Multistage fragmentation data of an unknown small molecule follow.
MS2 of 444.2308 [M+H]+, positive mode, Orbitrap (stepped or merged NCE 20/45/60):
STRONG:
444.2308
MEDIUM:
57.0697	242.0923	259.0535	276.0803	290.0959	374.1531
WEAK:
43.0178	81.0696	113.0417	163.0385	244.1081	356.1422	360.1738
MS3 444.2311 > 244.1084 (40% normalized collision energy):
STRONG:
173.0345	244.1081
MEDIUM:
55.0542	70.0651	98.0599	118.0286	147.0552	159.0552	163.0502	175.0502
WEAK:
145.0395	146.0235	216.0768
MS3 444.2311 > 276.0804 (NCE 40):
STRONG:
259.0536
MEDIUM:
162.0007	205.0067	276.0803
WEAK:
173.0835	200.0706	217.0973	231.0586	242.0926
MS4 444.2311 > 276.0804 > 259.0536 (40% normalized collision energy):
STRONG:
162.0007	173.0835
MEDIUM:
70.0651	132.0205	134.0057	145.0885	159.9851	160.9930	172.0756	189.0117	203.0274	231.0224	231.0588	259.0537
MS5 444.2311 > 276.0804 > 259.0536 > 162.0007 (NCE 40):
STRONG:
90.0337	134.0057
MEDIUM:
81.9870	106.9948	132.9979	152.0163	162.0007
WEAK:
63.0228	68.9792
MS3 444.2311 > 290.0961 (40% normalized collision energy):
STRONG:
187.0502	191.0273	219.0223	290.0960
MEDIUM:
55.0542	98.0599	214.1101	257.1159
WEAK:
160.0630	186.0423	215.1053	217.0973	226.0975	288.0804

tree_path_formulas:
C24H34N3O3S+ -(C11H20OS)-> C13H14N3O2+
C24H34N3O3S+ -(C11H20O)-> C13H14N3O2S+ -(H3N)-> C13H11N2O2S+
Deduce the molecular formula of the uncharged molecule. C24H33N3O3S. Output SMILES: C1CCN(C(=O)c2ccc3c(=O)n(CCCCC)c(SCC(=O)C(C)(C)C)nc3c2)C1.
